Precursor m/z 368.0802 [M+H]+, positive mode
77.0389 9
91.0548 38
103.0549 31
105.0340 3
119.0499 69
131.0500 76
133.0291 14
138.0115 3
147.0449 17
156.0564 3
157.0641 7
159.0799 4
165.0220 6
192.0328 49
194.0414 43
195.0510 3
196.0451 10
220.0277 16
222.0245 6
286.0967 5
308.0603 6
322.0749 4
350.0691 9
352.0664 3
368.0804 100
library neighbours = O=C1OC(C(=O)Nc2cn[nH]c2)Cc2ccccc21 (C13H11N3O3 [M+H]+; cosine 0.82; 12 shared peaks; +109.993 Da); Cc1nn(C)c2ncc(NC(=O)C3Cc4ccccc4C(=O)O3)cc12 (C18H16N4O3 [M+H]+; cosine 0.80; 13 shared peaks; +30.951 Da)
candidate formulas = C13H19Cl2F4NO2 (+0.1 ppm), C19H14ClN3O3 (+1.5 ppm), C12H19ClFN5OS2 (+7.0 ppm), C14H10N9O2P (+9.3 ppm); 135 CHNOPSFCl formulas within 10 ppm
formula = C19H14ClN3O3
diagnostic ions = 91.0548 = benzyl/tropylium; 77.0389 = phenyl
smiles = O1C(=O)c2ccccc2CC1C(=O)Nc1ccc(Cl)cc1-n1cccn1
instrument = Bruker timsTOF Pro 2
collision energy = 20/40/60 eV combined
ccs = 186.3
